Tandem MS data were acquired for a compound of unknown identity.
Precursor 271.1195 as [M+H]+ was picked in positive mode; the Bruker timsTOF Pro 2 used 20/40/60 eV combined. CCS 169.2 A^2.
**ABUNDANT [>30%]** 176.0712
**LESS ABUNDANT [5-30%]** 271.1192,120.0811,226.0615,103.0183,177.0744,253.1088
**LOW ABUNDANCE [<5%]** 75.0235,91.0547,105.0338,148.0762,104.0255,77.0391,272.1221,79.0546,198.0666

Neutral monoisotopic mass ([M+H]+): 271.1195 - 1.0073 = 270.1122 Da
Only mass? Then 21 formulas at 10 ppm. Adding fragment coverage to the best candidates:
C14H14N4O2 +2.0 ppm, 92%
C11H15FN4O3 -2.2 ppm, 80%
C12H19N2O3P -4.1 ppm, 83%
C6H19ClN8S -7.3 ppm, 66%
C9H20FN2O4P -8.3 ppm, 62%
Fragments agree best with C14H14N4O2, which has 10 rings plus double bonds and a +2.0 ppm error.
Interpreting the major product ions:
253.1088 C14H13N4O+, loss of water (H2O)
226.0615 C12H8N3O2+, loss of dimethylamine or ethylamine (C2H7N)
176.0712 C10H10NO2+, loss of C4H5N3
120.0811 C8H10N+, loss of C6H5N3O2
103.0183 C7H3O+, loss of C7H12N4O
91.0547 C7H7+, loss of C7H8N4O2
75.0235 C6H3+, loss of C8H12N4O2
Rough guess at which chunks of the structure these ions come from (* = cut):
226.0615 *C(=O)c1ccc(C(=O)Nc2cnccn2)cc1
176.0712 *C(=O)c1ccc(C(=O)N(C)C)cc1
75.0235 *c1ccc(*)cc1
Record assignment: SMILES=CN(C)C(=O)c1ccc(C(=O)Nc2cnccn2)cc1; formula=C14H14N4O2
